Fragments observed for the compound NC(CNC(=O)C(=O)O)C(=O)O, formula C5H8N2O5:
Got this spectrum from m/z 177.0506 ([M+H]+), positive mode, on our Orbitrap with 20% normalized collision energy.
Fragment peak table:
42.0337 (9) 59.0601 (85) 70.0285 (24) 86.0233 (7) 87.0550 (58) 88.0390 (100) 105.0656 (36) 106.9998 (7) 115.0500 (6) 116.0340 (90) 125.0103 (5) 131.0449 (16) 160.0239 (20) 177.0507 (9)
